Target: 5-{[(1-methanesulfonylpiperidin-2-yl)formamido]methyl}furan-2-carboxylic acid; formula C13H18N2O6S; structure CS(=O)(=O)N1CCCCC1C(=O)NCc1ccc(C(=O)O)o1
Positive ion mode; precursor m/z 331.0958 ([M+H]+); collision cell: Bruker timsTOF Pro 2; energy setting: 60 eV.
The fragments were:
S, > 30 %: 84.082 [C5H10N+] | M, 5–30 %: 79.019 [C5H3O+]	82.066 [C5H8N+]	97.029 [C5H5O2+]	125.025 [C6H5O3+]	162.060 [C6H12NO2S+] | W, ≤ 5 %: 81.033 [C5H5O+]	83.073 [C5H9N+]
CCS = 171.2
